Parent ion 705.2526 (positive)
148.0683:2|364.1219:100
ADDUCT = [2M+Na]+
NEUTRAL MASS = 341.1310
FORMULA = C17H19N5OS
GROUPS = amide, benzene ring, piperidine, thiazole
SMILES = O=C(CCc1nnc[nH]1)N1CCCC(c2nc3ccccc3s2)C1
INSTRUMENT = Bruker timsTOF Pro 2
COLLISION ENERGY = 60 eV
CCS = 247.3
